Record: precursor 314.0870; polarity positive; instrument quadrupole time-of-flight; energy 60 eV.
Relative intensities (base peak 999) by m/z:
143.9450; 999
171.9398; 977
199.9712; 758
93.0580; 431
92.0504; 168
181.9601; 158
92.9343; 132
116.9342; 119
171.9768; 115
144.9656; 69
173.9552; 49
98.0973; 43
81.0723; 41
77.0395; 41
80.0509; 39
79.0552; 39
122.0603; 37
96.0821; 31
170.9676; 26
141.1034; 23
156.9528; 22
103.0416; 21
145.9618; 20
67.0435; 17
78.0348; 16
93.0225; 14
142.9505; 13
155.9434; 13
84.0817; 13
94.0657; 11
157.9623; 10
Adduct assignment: [M+H]+. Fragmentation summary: 199.9712 C7H7BrNO+, 171.9398 C5H3BrNO+, 143.9450 C4H3BrN+. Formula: C13H20BrN3O. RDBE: 5. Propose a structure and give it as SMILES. C1CCN(C(=O)c2cc(Br)cn2CC)C(CN)C1.
